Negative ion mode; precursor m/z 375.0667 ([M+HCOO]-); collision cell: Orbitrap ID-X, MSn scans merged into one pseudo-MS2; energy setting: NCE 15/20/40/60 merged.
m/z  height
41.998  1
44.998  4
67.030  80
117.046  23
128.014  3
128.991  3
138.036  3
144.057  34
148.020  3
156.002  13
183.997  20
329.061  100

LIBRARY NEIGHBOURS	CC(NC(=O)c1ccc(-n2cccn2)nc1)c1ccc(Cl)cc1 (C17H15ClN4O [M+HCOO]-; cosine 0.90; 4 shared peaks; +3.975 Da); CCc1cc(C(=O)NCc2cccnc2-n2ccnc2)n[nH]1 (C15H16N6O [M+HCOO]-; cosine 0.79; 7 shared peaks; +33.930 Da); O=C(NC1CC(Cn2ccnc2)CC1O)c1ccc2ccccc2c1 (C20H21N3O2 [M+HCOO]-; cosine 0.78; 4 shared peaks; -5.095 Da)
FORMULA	C16H12ClFN4O
PRECURSOR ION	C17H13ClFN4O3-
GROUPS	amide, benzene ring, pyridine, pyrazole, aryl fluoride, aryl chloride
SMILES	O=C(NCc1ccc(F)c(Cl)c1)c1ccc(-n2cccn2)nc1
